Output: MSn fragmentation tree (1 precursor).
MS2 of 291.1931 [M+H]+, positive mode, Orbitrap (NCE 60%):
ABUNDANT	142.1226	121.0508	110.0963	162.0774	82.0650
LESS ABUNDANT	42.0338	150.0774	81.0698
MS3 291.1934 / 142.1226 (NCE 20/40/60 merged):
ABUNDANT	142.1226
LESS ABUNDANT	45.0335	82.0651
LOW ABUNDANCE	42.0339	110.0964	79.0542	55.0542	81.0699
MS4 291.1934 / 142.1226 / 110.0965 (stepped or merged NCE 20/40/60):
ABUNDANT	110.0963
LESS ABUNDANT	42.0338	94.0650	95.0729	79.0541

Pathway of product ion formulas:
C14H23N6O+, minus C6H7N5 gives C8H16NO+, minus CH4O gives C7H12N+
- Molecular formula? C14H22N6O
- Report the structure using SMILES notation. COCC1(CNc2nccn3c(C)nnc23)CCNCC1
